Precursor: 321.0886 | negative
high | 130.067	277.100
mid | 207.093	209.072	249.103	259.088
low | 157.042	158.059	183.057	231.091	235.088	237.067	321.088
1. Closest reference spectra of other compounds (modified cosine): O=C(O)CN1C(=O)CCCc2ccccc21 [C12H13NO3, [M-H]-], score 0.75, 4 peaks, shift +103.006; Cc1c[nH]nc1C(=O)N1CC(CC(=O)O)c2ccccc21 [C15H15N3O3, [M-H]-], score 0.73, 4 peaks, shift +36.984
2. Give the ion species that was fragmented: [M-H]-
3. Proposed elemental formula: C18H14N2O4
4. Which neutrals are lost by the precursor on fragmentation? CO2 (carbon dioxide) to 277.100
5. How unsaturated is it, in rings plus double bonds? 13
6. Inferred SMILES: O=C(O)c1coc(C(=O)Nc2ccccc2Nc2ccccc2)c1
7. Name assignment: 5-{[2-(phenylamino)phenyl]carbamoyl}furan-3-carboxylic acid
8. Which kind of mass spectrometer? Bruker timsTOF Pro 2
9. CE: 20 eV
10. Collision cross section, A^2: 178.9
